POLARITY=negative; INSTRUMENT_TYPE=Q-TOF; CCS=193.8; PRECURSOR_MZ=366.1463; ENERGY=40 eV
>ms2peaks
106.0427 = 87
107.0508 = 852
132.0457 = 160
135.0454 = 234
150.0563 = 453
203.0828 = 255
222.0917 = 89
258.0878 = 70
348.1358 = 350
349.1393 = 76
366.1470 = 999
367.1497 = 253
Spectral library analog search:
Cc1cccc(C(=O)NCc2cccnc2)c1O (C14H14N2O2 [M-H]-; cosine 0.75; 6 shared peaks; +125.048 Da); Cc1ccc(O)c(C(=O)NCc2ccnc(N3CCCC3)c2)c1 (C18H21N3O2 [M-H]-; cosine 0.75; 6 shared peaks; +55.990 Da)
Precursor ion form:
[M-H]-
Which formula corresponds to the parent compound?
C20H21N3O4
Precursor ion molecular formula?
C20H20N3O4-
Main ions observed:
348.1358 C20H18N3O3-, 150.0563 C8H8NO2-, 107.0508 C7H7O-
Neutral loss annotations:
H2O (water) to 348.1358
Translate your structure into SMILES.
Cc1ccc(O)c(C(=O)NCc2ccc(C(=O)N3CCNC(=O)C3)cc2)c1
